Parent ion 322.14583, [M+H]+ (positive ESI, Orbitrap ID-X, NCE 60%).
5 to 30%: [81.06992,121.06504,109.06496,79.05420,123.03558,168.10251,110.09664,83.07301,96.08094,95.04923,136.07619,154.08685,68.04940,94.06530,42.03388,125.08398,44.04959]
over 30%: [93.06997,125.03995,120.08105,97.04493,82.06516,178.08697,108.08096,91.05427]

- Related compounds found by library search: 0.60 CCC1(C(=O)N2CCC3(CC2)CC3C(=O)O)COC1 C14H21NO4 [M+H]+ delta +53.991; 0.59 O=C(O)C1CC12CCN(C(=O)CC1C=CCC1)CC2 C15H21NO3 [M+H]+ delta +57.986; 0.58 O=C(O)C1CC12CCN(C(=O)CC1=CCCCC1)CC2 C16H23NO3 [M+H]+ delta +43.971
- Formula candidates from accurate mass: C10H17F6N5 (-0.8 ppm), C17H20FNO4 (+2.9 ppm), C17H23NO3S (-4.1 ppm), C13H19N7OS (+4.3 ppm); 18 CHNOPSFCl formulas within 5 ppm
- Elemental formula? C17H20FNO4
- Total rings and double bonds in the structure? 8
- Connectivity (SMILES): COC(=O)C1CC12CCN(C(=O)COc1ccc(F)cc1)CC2
